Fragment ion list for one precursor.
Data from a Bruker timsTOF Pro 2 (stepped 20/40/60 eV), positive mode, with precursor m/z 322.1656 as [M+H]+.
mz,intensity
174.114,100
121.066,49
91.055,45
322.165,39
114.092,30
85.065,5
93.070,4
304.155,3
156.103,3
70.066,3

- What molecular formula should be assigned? C17H23NO5
- Top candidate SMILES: COc1ccccc1CC(=O)N(CCC(=O)O)CC1CCCO1
- Compound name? 3-[2-(2-methoxyphenyl)-N-[(oxolan-2-yl)methyl]acetamido]propanoic acid
